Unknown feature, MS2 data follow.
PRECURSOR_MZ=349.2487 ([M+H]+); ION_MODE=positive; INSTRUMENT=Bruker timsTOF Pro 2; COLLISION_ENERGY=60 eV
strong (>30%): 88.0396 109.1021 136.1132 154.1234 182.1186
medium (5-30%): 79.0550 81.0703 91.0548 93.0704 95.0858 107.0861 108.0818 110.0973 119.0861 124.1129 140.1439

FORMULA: C20H32N2O3
SMILES: C1CCCC2CC(C(=O)O)N(CC(=O)N3CCCC4CCCCC43)C12
